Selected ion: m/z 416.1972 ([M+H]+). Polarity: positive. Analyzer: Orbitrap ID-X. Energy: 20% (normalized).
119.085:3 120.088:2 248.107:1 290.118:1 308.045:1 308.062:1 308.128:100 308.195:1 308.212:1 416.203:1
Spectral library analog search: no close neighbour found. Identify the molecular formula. C25H25N3O3. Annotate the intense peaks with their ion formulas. 308.128 C19H18NO3+; 119.085 C9H11+. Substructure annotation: phenol, methoxy, benzene ring, pyridine. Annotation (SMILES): Oc1c(C(Nc2cc(C)ccn2)c2ccc(OC)c(OCC)c2)ccc2cccnc12.
